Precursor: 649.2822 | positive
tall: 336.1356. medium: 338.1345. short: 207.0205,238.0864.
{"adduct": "[2M+Na]+", "neutral_mass": "313.1460", "formula": "C14H23N3O3S", "precursor_ion": "C28H46N6NaO6S2+", "instrument": "Bruker timsTOF Pro 2", "collision_energy": "stepped 20/40/60 eV", "ccs": "269.7"}
